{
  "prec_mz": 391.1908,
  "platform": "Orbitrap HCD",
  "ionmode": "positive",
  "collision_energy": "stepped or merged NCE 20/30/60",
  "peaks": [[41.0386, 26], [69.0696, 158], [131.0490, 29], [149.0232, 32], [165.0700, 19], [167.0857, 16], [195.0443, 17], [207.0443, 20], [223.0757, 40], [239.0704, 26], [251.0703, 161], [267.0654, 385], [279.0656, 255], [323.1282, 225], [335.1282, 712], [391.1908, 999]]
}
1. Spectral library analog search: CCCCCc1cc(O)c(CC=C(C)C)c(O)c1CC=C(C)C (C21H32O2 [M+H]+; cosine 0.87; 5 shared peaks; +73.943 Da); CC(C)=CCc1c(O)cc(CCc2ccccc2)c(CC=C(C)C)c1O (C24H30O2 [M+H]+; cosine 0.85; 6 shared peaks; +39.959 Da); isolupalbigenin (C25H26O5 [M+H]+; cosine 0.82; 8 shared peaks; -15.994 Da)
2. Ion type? [M+H]+
3. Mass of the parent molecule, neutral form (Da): 390.1831
4. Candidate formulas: C10H30N8O4S2 (+1.0 ppm), C25H26O4 (+1.1 ppm), C18H23F5N4 (-2.0 ppm); 51 CHNOPSFCl formulas within 5 ppm
5. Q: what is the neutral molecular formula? C25H26O4
6. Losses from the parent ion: C4H8 (butene) to 335.1282; C5H8 (isoprene (C5H8)) to 323.1282
7. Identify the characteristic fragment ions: 69.0696 = prenyl cation
8. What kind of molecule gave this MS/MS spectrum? Isoflav-2-enes
9. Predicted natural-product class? Shikimates and Phenylpropanoids / Isoflavonoids
10. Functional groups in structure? phenol, benzene ring, prenyl
11. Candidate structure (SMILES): c1cc2c(=O)c(-c3ccc(O)c(CC=C(C)C)c3)coc2c(CC=C(C)C)c1O
12. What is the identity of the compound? Erysubin f
13. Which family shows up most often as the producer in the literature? Fabaceae
